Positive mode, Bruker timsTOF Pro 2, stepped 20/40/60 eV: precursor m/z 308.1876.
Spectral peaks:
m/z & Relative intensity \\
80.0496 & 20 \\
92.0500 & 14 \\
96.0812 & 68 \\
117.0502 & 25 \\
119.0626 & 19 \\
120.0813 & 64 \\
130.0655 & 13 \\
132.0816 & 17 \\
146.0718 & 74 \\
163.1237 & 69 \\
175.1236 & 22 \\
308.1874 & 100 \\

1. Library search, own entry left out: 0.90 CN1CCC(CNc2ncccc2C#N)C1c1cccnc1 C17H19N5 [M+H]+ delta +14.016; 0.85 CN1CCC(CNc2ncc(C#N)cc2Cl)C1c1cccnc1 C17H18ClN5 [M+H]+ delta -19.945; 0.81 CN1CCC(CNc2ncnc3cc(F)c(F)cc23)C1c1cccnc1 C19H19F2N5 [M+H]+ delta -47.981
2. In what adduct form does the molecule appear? [M+H]+
3. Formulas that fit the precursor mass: C18H21N5 (+2.0 ppm), C10H22F5N5 (+2.6 ppm), C14H29NO4S (-4.6 ppm), C12H26ClN5O2 (+9.2 ppm), C16H31Cl2N (-9.9 ppm); 17 CHNOPSFCl formulas within 10 ppm
4. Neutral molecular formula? C18H21N5
5. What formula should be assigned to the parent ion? C18H22N5+
6. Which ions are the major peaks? 163.1237 C10H15N2+; 146.0718 C8H8N3+; 96.0812 C6H10N+
7. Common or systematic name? 6-methyl-2-({[(2R,3S)-1-methyl-2-(pyridin-3-yl)pyrrolidin-3-yl]methyl}amino)pyridine-3-carbonitrile
8. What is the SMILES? Cc1ccc(C#N)c(NCC2CCN(C)C2c2cccnc2)n1
